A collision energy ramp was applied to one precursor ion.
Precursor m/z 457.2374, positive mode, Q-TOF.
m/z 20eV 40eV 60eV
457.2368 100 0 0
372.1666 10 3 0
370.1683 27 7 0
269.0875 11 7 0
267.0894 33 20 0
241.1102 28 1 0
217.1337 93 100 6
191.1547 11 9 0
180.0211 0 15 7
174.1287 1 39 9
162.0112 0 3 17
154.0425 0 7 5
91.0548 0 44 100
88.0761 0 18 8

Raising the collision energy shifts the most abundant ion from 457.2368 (C25H34ClN4O2+) to 91.0548 (C7H7+).
Adduct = [M+H]+
Fragments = 370.1683 C21H25ClN3O+; 267.0894 C13H16ClN2O2+; 241.1102 C12H18ClN2O+; 217.1337 C13H17N2O+; 191.1547 C12H19N2+; 180.0211 C9H7ClNO+; 174.1287 C12H16N+; 162.0112 C9H5ClN+
Formula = C25H33ClN4O2
Smiles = C(NC(=O)NC1CCN(Cc2ccccc2)CC1)C(c1ccccc1Cl)N1CCOCC1
